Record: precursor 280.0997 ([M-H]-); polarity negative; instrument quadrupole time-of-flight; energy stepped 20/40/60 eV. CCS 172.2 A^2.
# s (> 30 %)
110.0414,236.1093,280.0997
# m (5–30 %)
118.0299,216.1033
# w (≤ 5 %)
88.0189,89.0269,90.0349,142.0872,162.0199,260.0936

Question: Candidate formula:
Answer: C14H16FNO4
Question: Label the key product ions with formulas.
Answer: 236.1093 C13H15FNO2-, 216.1033 C13H14NO2-, 118.0299 C7H4NO-, 110.0414 C6H5FN-, 90.0349 C6H4N-
Question: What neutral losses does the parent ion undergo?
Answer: CO2 (carbon dioxide) to 236.1093
Question: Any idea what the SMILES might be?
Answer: CC1CC(C)C(C(=O)Nc2cc(C(=O)O)ccc2F)O1
Question: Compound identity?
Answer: 3-(3,5-dimethyloxolane-2-amido)-4-fluorobenzoic acid
